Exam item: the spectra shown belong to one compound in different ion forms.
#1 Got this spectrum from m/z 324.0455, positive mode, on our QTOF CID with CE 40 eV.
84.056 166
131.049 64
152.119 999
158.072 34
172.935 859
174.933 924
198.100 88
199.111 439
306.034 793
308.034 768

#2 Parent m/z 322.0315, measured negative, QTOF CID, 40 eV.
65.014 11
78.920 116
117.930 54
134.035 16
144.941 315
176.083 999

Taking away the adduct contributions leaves 323.0382 from 324.0455 as [M+H]+; 323.0388 from 322.0315 as [M-H]-.
Formula: C12H14BrN5O
Fragments: from the [M+H]+ precursor, 306.034 C12H13BrN5+, 172.935 C4H2BrN2O+, 158.072 C9H8N3+, 152.119 C8H14N3+, 84.056 C3H6N3+
Smiles: O=C(Nc1cc(C2CCCC2)[nH]n1)c1[nH]ncc1Br
Name: 4-bromo-N-(5-cyclopentyl-1H-pyrazol-3-yl)-1H-pyrazole-5-carboxamide
